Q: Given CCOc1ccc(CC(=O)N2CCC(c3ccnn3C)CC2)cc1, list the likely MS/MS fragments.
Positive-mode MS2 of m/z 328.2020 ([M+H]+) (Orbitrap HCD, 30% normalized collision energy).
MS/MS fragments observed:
84.0807(13)
107.0491(7)
135.0804(33)
166.1339(100)
328.2020(6)
